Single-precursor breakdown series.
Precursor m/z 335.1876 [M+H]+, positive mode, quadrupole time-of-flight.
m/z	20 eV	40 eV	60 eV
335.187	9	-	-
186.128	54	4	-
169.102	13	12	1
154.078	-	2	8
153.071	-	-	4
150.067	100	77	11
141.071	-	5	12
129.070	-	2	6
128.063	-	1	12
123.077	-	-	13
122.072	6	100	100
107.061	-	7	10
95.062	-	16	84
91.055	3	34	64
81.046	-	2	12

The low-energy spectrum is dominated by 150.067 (C7H8N3O+), the high-energy spectrum by 122.072 (C6H8N3+).
Question: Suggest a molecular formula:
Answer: C20H22N4O
Question: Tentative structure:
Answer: Cc1nccc(CNC(=O)N2C3C=C(c4ccccc4)CC2CC3)n1
